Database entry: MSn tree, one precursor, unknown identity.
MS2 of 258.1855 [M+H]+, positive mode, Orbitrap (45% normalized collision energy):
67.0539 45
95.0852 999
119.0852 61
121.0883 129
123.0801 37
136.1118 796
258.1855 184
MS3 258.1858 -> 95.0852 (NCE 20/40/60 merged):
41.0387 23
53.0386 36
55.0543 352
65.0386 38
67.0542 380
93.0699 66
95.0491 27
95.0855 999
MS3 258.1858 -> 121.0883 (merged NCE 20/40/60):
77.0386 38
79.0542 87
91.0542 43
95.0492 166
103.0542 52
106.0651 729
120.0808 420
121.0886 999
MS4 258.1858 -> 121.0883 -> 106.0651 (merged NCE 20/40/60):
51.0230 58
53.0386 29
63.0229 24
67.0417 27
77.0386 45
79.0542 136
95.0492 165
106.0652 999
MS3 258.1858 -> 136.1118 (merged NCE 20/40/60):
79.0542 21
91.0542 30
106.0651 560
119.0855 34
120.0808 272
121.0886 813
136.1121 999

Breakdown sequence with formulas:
C17H24NO+ -(C10H13NO)-> C7H11+
C17H24NO+ -(C9H13O)-> C8H11N+ -(CH3)-> C7H8N+
C17H24NO+ -(C8H10O)-> C9H14N+
Formula	C17H23NO
Smiles	Cc1cc(C)c(NC(=O)C2CC3CCC2C3)c(C)c1
